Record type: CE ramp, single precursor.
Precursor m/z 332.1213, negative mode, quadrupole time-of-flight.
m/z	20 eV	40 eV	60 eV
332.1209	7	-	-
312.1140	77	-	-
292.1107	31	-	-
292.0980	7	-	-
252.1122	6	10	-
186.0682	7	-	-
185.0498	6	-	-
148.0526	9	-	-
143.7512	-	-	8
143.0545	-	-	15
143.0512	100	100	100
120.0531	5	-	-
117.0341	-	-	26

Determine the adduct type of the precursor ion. [M-H]-
Peak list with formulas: 312.1140 C17H15FN3O2-, 292.1107 C17H14N3O2-, 143.0545 C7H7F2N-, 117.0341 C8H5O-
Based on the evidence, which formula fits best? C17H17F2N3O2
Can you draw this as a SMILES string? CC(NC(=O)C1Cc2ccccc2OC1C(F)F)c1cnccn1
